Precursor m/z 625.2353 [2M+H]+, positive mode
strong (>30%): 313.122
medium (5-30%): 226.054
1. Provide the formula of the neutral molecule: C14H20N2O4S
2. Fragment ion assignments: 226.054 C10H12NO3S+
3. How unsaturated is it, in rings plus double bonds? 6
4. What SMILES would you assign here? O=S(=O)(CC)NCc1ccc(C(=O)N2CC(C)(O)C2)cc1
5. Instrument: Bruker timsTOF Pro 2
6. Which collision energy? 40 eV
7. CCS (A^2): 235.8
